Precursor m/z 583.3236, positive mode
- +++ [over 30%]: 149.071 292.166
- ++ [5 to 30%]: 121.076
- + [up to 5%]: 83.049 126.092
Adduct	[2M+H]+
Formula	C15H21N3O3
Smiles	Cn1ncc(C(=O)N2CCOC3(CCOC3)C2)c1C1CC1
Instrument	Bruker timsTOF Pro 2
Collision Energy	20/40/60 eV combined
Ccs	230.9
